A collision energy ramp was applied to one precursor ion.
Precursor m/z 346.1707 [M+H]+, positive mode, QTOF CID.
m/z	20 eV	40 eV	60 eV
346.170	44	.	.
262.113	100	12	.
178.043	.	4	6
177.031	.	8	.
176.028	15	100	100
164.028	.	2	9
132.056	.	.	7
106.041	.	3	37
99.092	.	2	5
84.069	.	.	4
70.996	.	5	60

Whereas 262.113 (C12H16N5S+) is the most intense fragment under gentle conditions, 176.028 (C8H6N3S+) prevails under harsh ones.
{"fragments": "262.113 C12H16N5S+; 176.028 C8H6N3S+", "formula": "C17H23N5OS", "smiles": "c1ccnc(-c2nc(CN3CCN(C(=O)CC(C)C)CC3)cs2)n1", "name": "3-methyl-1-(4-{[2-(pyrimidin-2-yl)-1,3-thiazol-4-yl]methyl}piperazin-1-yl)butan-1-one"}
